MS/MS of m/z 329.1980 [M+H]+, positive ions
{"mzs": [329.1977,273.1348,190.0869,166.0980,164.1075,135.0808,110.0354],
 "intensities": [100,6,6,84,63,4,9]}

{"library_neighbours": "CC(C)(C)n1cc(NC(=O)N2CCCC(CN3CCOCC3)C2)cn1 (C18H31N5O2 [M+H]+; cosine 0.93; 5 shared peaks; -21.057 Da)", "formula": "C18H24N4O2", "groups": "methoxy; urea; benzene ring; pyrazole", "smiles": "COc1cccc2c1CCN(C(=O)Nc1cnn(CC(C)C)c1)C2", "instrument": "Bruker timsTOF Pro 2", "collision_energy": "20 eV", "ccs": "191.6"}
